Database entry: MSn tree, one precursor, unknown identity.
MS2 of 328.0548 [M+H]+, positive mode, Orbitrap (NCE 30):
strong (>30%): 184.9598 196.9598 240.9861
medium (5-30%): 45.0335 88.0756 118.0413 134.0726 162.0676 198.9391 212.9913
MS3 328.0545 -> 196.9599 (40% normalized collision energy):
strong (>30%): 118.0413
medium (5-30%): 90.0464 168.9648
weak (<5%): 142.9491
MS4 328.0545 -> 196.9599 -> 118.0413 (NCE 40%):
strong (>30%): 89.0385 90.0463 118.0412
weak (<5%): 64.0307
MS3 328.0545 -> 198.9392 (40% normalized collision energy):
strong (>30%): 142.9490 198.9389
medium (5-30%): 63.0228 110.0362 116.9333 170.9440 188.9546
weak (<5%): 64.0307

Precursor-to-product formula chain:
C14H19BrNO3+ -(C6H13NO2)-> C8H6BrO+
C14H19BrNO3+ -(C7H15NO)-> C7H4BrO2+
Elemental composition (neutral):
C14H18BrNO3
Molecular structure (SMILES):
c1(C(=O)N2CCOCC2)cc(Br)ccc1OCCC
